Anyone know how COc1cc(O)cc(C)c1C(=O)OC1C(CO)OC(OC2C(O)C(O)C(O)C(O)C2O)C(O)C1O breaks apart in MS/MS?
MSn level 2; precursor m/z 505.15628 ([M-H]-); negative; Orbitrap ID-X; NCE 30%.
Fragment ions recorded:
59.01339 52 C2H3O2-
71.01341 46 C3H3O2-
89.02407 87 C3H5O3-
101.02399 39 C4H5O3-
113.02408 46 C5H5O3-
119.03473 68 C4H7O4-
122.03741 31 C7H6O2-
137.06059 254 C8H9O2-
143.03471 27 C6H7O4-
161.04536 39 C6H9O5-
179.05576 183 C6H11O6-
181.05034 999 C9H9O4-
323.09616 25 C12H19O10-
341.10776 91 C12H21O11-
